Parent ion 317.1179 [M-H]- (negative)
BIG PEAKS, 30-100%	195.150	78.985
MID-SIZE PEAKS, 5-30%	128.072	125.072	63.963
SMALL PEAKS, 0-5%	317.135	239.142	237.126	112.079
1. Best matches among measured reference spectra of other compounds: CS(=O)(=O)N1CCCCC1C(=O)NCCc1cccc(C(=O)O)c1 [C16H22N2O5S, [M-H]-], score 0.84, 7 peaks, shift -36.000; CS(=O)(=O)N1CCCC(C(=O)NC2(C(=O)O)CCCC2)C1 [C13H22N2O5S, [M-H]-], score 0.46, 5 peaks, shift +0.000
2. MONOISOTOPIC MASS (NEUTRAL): 318.1249
3. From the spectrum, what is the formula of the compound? C13H22N2O5S
4. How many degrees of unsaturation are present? 4
5. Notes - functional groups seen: carboxylic acid, amide, sulfonamide, piperidine
6. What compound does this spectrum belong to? 1-(1-methanesulfonylpiperidine-2-carbonyl)piperidine-3-carboxylic acid
7. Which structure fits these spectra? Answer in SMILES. CS(=O)(=O)N1CCCCC1C(=O)N1CCCC(C(=O)O)C1
8. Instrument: Bruker timsTOF Pro 2
9. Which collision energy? 40 eV
10. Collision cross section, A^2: 180.2
